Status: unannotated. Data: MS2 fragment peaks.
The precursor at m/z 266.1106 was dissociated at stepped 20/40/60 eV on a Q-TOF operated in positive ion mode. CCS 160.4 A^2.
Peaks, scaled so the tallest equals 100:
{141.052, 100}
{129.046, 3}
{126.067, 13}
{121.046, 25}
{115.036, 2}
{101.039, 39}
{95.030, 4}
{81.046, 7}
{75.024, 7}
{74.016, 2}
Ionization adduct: [M+H]+. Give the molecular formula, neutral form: C13H13F2N3O. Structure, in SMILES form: C(C)(NC(=O)Cn1cccn1)c1ccc(F)cc1F.
